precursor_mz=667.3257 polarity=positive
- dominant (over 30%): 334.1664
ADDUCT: [2M+H]+
FORMULA: C19H19N5O
FRAGMENTS: 334.1664 C19H20N5O+
INSTRUMENT: Bruker timsTOF Pro 2
COLLISION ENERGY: 40 eV
CCS: 262.4
